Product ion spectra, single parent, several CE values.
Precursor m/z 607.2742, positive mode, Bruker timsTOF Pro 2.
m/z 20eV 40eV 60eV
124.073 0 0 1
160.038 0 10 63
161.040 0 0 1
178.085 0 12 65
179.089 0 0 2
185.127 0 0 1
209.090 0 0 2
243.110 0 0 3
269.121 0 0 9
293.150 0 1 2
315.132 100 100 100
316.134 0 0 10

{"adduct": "[2M+Na]+", "fragments": "315.132 C15H20N2NaO4+; 178.085 C8H13NNaO2+; 160.038 C7H7NNaO2+", "formula": "C15H20N2O4", "smiles": "Cc1cccc(C(=O)N(CCC(=O)O)CC2CCCO2)n1"}
